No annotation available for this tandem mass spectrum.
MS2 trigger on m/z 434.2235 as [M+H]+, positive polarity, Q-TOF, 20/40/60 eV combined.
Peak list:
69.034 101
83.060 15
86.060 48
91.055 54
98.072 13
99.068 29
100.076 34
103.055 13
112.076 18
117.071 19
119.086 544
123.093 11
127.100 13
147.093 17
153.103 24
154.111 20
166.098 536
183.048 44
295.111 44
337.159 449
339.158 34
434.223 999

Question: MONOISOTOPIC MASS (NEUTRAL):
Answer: 433.2148
Question: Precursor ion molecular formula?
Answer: C21H32N5O3S+
Question: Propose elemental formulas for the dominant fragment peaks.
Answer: 337.159 C17H25N2O3S+, 166.098 C8H12N3O+, 119.086 C9H11+, 86.060 C4H8NO+, 69.034 C4H5O+
Question: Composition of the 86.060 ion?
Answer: C4H8NO+
Question: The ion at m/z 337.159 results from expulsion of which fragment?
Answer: C4H7N3
Question: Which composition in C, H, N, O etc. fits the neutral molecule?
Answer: C21H31N5O3S
Question: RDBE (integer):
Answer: 9
Question: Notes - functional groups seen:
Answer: amide, sulfonamide, benzene ring, piperazine
Question: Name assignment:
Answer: 3-(3,5-dimethyl-1H-1,2,4-triazol-1-yl)-1-[4-(2,4,6-trimethylbenzenesulfonyl)piperazin-1-yl]butan-1-one
Question: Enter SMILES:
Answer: Cc1cc(C)c(S(=O)(=O)N2CCN(C(=O)CC(C)n3nc(C)nc3C)CC2)c(C)c1
